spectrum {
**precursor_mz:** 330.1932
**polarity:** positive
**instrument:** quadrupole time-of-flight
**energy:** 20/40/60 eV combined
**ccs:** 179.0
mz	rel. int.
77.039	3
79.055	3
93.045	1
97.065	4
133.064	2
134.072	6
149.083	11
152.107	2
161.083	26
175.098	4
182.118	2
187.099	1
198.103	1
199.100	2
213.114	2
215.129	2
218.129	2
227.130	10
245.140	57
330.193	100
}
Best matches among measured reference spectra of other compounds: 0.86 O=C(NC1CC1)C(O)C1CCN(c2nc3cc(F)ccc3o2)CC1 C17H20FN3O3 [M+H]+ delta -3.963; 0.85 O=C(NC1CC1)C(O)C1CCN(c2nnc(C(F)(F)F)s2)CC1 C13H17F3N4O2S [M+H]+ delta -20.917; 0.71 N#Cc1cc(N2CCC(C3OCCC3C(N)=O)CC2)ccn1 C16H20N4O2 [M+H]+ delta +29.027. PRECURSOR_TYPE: [M+H]+. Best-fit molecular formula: C17H23N5O2. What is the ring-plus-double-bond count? 9. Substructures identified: amide; alcohol; nitrile; piperidine. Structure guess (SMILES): Cc1nnc(N2CCC(C(O)C(=O)NC3CC3)CC2)c(C#N)c1C.
